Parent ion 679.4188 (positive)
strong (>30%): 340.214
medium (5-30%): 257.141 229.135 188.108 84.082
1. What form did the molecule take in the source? [2M+H]+
2. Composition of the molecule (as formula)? C19H25N5O
3. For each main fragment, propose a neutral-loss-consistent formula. 340.214 C19H26N5O+; 257.141 C14H17N4O+; 84.082 C5H10N+
4. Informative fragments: 84.082 = tetrahydropyridinium (piperidine type)
5. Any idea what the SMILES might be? Cc1ccc2c(c1)CCCN2C(=O)c1nnn(C2CCNCC2)c1C
6. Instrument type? Bruker timsTOF Pro 2
7. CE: stepped 20/40/60 eV
8. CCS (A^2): 267.3
